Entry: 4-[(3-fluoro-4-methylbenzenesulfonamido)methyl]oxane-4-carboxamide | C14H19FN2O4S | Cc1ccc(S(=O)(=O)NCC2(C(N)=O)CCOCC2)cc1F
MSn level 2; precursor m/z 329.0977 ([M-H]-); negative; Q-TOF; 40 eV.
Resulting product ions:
98.061	20	C5H8NO-
110.061	15	C6H8NO-
124.057	14
126.056	40	C6H8NO2-
128.072	100	C6H10NO2-
173.008	16	C7H6FO2S-
188.019	86	C7H7FNO2S-
329.098	11	C14H18FN2O4S-
